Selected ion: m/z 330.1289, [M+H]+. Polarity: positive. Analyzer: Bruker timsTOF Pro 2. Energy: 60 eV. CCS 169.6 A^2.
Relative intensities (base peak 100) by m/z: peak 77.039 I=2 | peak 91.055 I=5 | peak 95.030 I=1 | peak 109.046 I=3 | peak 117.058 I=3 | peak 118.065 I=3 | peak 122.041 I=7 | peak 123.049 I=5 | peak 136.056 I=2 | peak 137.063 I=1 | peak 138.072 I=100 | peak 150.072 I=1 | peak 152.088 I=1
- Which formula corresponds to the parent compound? C14H20FN3O3S
- Which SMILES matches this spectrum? O=S(=O)(N1CCOCC1)N1CCN(c2ccccc2F)CC1
- Compound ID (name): 4-{[4-(2-fluorophenyl)piperazin-1-yl]sulfonyl}morpholine
